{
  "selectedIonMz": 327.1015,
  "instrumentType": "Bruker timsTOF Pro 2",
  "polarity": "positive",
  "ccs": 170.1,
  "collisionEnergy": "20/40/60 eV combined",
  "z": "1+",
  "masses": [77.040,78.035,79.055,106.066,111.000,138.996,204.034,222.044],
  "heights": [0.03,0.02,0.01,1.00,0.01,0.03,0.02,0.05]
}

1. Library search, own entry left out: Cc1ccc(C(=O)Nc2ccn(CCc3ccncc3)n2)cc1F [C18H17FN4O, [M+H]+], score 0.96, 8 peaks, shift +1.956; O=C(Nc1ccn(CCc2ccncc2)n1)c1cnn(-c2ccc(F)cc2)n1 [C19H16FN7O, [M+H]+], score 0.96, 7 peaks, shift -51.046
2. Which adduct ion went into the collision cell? [M+H]+
3. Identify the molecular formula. C17H15ClN4O
4. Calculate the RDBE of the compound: 12
5. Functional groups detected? amide; benzene ring; pyridine; pyrazole; aryl chloride
6. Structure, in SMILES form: c1ccc(Cl)c(C(=O)Nc2ccn(CCc3ccncc3)n2)c1
